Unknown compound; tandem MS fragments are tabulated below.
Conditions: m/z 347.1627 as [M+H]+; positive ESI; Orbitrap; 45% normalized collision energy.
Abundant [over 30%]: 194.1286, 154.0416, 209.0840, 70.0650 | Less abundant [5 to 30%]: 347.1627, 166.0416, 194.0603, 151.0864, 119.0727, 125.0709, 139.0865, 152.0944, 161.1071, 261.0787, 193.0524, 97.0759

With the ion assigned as [M+H]+, the free molecule has mass 347.1627 - 1.0073 = 346.1554.
Even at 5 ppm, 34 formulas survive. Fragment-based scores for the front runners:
C17H23N4O2P -1.3 ppm, 100%
C18H23ClN4O -1.8 ppm, 100%
C13H20F2N6O3 -3.1 ppm, 94%
Tie-break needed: C18H23ClN4O = C17H23N4O2P on fragment coverage. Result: C18H23ClN4O (-1.8 ppm, RDBE 9).
Product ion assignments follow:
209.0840 C11H14ClN2+, loss of C7H10N2O
194.1286 C10H16N3O+, loss of C8H8ClN
166.0416 C9H9ClN+, loss of C9H15N3O
154.0416 C8H9ClN+, loss of C10H15N3O
151.0864 C8H11N2O+, loss of C10H13ClN2
119.0727 C8H9N+, loss of C10H15ClN3O
70.0650 C4H8N+, loss of C14H16ClN3O
Bond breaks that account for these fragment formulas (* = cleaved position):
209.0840 *CN1CCN(c2ccccc2Cl)CC1
151.0864 *Cc1cc(=O)nc(C(C)C)[nH]1
Record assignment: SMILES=CC(C)c1nc(=O)cc(CN2CCN(c3ccccc3Cl)CC2)[nH]1; formula=C18H23ClN4O
